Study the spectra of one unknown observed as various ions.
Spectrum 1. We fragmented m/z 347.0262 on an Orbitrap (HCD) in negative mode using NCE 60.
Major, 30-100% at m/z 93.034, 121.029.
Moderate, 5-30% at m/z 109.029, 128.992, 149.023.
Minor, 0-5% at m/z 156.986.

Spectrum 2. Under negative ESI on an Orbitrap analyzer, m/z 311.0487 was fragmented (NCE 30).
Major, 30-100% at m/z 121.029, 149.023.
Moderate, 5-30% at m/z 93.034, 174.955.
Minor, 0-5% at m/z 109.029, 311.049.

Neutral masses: 312.0568 from 347.0262 as [M+Cl]-, 312.0560 from 311.0487 as [M-H]-.
Question: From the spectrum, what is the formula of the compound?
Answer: C16H12N2O3S
Question: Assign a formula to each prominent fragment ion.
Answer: from the [M-H]- precursor, 149.023 C8H5O3-; 121.029 C7H5O2-; 109.029 C6H5O2-; 93.034 C6H5O-
Question: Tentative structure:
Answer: O=C(Nc1ccc2ncsc2c1)C1COc2ccccc2O1
